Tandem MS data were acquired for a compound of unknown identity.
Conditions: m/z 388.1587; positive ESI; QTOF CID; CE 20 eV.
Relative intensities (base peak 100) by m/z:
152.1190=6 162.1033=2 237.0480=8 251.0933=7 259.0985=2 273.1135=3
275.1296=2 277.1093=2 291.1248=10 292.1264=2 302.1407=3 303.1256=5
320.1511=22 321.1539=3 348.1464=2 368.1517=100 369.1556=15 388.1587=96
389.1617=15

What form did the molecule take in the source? [M+H]+. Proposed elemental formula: C19H19F2N5O2. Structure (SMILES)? Cn1cc(C2CCN(C(=O)c3c[nH]nc3-c3cccc(OC(F)F)c3)C2)cn1. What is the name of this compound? 4-(1-{3-[3-(difluoromethoxy)phenyl]-1H-pyrazole-4-carbonyl}pyrrolidin-3-yl)-1-methyl-1H-pyrazole.
